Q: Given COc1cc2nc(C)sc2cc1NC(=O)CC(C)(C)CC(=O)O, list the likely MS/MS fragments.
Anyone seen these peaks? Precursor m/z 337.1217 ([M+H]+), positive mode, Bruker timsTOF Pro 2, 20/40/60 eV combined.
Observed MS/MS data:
m/z	abundance	Annotation
337.122	100	C16H21N2O4S+
319.110	4	C16H19N2O3S+
263.086	2	C13H15N2O2S+
246.113	38
235.054	4	C11H11N2O2S+
221.039	4	C10H9N2O2S+
207.023	22	C9H7N2O2S+
195.059	24	C9H11N2OS+
194.051	4	C9H10N2OS+
193.044	9	C9H9N2OS+
180.036	41	C8H8N2OS+
165.049	3	C8H9N2S+
164.018	2	C8H6NOS+
152.041	2	C7H8N2S+
151.032	2	C7H7N2S+
149.025	21
139.009	2
135.045	3
121.029	6	C7H5O2+
Collision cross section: 181.5
